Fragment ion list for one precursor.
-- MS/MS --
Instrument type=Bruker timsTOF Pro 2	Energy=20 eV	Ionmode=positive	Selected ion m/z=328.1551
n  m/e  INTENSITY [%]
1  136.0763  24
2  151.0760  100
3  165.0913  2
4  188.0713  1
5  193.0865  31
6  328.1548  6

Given [M+H]+, one obtains M = 328.1551 - 1.0073 = 327.1478 Da.
Accurate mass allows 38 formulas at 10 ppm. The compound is C19H21NO4 (+2.3 ppm, 10 rings plus double bonds).
What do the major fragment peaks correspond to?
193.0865 C11H13O3+, loss of C8H9NO
151.0760 C9H11O2+, loss of C10H11NO2
136.0763 C8H10NO+, loss of C11H12O3
Final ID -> c1c(CCC(=O)N2CCOc3ccccc32)ccc(OC)c1OC | C19H21NO4
